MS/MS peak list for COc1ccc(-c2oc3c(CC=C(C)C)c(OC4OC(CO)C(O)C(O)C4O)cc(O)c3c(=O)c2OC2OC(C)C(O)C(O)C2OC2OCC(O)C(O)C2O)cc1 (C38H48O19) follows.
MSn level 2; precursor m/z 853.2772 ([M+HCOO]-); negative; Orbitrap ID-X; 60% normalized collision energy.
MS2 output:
Mz 351.0862 Int 1.00
Mz 323.0916 Int 0.72
Mz 352.0937 Int 0.24
Mz 217.0504 Int 0.20
Mz 308.0319 Int 0.18
Mz 323.0537 Int 0.13
Mz 295.0602 Int 0.11
Mz 296.0317 Int 0.11
Mz 311.0553 Int 0.11
Mz 366.1095 Int 0.10 C21H18O6-
Mz 268.0370 Int 0.08
Mz 367.1174 Int 0.08 C21H19O6-
Mz 280.0370 Int 0.07
Mz 309.0397 Int 0.07
Mz 309.1123 Int 0.06
Mz 297.0394 Int 0.06
Mz 279.1019 Int 0.06
Mz 305.0811 Int 0.04
Mz 281.0445 Int 0.04
Mz 337.1074 Int 0.03 C20H17O5-
